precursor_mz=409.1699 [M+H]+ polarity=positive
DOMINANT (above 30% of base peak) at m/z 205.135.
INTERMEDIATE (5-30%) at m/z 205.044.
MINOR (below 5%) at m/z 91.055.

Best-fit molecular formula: C22H24N4O2S
Top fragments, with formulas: 205.135 C12H17N2O+; 205.044 C10H9N2OS+
Neutral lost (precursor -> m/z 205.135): C10H8N2OS
Which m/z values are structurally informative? 91.055 = benzyl/tropylium
Structural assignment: CCc1ccc2nc(NC(=O)NCC3CC(=O)N(Cc4ccccc4)C3)sc2c1
Instrument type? Bruker timsTOF Pro 2
Collision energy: 20 eV
Collision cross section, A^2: 194.9
